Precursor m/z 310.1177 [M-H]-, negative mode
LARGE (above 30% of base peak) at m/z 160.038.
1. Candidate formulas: C11H22ClN3O5 (+0.6 ppm), C15H16F3N3O (+1.4 ppm), C10H19F2N5O2S (+7.1 ppm); 36 CHNOPSFCl formulas within 10 ppm
2. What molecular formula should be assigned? C15H16F3N3O
3. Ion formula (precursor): C15H15F3N3O-
4. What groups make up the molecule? amide; aniline nitrogen; benzene ring; trifluoromethyl
5. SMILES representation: CN(C)C(=O)c1ccc(CNc2ccc(C(F)(F)F)cc2)[nH]1
6. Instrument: Bruker timsTOF Pro 2
7. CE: 20 eV
8. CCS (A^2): 174.3
